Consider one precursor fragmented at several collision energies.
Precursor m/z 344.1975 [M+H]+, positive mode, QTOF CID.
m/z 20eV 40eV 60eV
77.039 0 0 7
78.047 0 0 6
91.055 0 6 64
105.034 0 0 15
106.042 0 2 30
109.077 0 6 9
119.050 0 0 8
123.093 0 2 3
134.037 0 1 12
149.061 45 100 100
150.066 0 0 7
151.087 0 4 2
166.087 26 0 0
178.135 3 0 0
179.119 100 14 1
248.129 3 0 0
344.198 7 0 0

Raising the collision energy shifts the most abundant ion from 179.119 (C10H15N2O+) to 149.061 (C9H9O2+).
- Determine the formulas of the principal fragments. 179.119 C10H15N2O+; 166.087 C9H12NO2+; 149.061 C9H9O2+; 105.034 C7H5O+; 91.055 C7H7+
- Anyone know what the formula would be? C19H25N3O3
- Elucidated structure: CCn1cc(C2OCCCC2NC(=O)c2ccc(C)cc2OC)cn1
